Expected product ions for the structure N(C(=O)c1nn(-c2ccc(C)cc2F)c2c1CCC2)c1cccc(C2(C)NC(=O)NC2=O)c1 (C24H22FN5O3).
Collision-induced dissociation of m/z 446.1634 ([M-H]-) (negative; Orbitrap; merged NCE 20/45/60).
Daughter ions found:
strong (>30%): 215.0985 [C13H12FN2-] 446.1636 [C24H21FN5O3-]
medium (5-30%): 168.0818 41.9982 [CNO-] 195.0928 [C13H11N2-] 167.0615 [C11H7N2-]
weak (<5%): 230.0566 [C11H8N3O3-]
